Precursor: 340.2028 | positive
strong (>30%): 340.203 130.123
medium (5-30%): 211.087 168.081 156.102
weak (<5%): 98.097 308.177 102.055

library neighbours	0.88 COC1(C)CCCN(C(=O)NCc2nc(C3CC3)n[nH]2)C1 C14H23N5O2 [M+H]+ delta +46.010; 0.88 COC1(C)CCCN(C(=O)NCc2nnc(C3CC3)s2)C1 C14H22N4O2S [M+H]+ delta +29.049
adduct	[M+H]+
neutral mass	339.1947
formula	C20H25N3O2
fragments	211.087 C13H11N2O+; 168.081 C12H10N+; 156.102 C8H14NO2+; 130.123 C7H16NO+; 98.097 C6H12N+
smiles	COCC1CCCN(C(=O)NCc2ccc(-c3cccnc3)cc2)C1
instrument	Bruker timsTOF Pro 2
collision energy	20 eV
ccs	198.7
